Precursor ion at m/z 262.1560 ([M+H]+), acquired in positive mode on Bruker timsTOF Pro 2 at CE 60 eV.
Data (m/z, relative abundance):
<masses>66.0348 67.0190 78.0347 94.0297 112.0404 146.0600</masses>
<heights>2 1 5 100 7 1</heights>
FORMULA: C14H19N3O2
RDBE: 7
SMILES: c1ccnc(-c2nc(C(C)(C)C)no2)c1OC(C)C
NAME: 2-(3-tert-butyl-1,2,4-oxadiazol-5-yl)-3-(propan-2-yloxy)pyridine
